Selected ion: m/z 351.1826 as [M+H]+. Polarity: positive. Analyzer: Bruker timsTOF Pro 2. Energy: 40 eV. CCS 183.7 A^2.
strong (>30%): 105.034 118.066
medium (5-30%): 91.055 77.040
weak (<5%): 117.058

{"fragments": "118.066 C8H8N+; 117.058 C8H7N+; 91.055 C7H7+; 77.040 C6H5+", "diagnostic_ions": "91.055 = benzyl/tropylium, 77.040 = phenyl", "formula": "C20H22N4O2", "groups": "tertiary amine; aniline nitrogen; benzene ring; morpholine", "smiles": "c1ccc(-c2nc(CNc3ccccc3CN3CCOCC3)no2)cc1"}
